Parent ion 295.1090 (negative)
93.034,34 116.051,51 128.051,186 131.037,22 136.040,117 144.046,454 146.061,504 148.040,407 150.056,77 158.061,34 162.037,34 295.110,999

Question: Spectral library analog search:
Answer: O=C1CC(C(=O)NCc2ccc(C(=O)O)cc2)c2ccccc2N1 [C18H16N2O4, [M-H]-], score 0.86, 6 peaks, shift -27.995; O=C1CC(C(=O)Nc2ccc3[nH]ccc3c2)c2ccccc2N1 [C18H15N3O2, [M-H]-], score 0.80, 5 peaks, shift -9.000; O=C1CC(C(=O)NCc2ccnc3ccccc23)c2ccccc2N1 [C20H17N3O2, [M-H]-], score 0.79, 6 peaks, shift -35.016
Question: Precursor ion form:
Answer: [M-H]-
Question: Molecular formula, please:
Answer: C17H16N2O3
Question: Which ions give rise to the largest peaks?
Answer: 158.061 C10H8NO-, 150.056 C8H8NO2-, 148.040 C8H6NO2-, 146.061 C9H8NO-, 144.046 C9H6NO-, 136.040 C7H6NO2-, 128.051 C9H6N-, 116.051 C8H6N-
Question: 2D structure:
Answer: O=C1CC(CNC(=O)c2cccc(O)c2)c2ccccc2N1
Question: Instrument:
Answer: Bruker timsTOF Pro 2
Question: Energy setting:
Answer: stepped 20/40/60 eV
Question: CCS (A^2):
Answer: 166.7
